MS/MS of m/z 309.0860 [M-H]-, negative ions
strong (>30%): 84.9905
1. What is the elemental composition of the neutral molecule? C15H13F3N2O2
2. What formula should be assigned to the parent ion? C15H12F3N2O2-
3. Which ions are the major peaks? 84.9905 CF3O-
4. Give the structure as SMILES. Cc1ccncc1NC(=O)Cc1cccc(OC(F)(F)F)c1
5. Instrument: Bruker timsTOF Pro 2
6. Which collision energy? 60 eV
7. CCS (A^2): 169.0
